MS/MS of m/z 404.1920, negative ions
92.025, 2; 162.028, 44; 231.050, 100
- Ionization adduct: [M+HCOO]-
- What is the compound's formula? C16H24F3N5O
- Note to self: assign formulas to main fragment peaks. 231.050 C8H6F3N4O-; 162.028 C5H3F3N3-
- Compute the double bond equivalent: 6
- Give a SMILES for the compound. CC1(C)CCCN(C(=O)NCCNc2nccc(C(F)(F)F)n2)CC1
- Instrument: Bruker timsTOF Pro 2
- Which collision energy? 40 eV
- CCS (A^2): 193.4
